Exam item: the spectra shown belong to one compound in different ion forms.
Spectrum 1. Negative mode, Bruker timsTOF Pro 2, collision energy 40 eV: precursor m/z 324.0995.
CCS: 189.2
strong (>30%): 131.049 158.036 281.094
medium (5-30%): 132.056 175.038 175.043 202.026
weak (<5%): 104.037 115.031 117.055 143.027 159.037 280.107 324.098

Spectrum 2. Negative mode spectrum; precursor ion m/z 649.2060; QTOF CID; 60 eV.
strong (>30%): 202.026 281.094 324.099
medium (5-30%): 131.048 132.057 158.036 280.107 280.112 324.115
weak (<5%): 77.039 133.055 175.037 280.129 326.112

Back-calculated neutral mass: 325.1068 from 324.0995 as [M-H]-; 325.1066 from 649.2060 as [2M-H]-.
- Which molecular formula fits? C17H15N3O4
- Top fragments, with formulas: from the [M-H]- precursor, 202.026 C9H4N3O3-; 158.036 C8H4N3O-
- What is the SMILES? COC(C(=O)Nc1cccc(-c2noc(=O)[nH]2)c1)c1ccccc1
